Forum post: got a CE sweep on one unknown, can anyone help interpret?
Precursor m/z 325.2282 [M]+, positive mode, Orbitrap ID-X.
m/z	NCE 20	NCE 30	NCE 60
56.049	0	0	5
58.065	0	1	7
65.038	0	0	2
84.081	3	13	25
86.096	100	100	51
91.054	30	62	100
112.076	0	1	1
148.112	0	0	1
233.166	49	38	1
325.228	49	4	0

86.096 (C5H12N+) rules the low-energy spectrum, and 91.054 (C7H7+) rules the high-energy one.
Formula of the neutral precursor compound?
C21H29N2O+
What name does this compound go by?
Denatonium
Please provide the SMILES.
c1(NC(=O)C[N+](CC)(CC)Cc2ccccc2)c(C)cccc1C
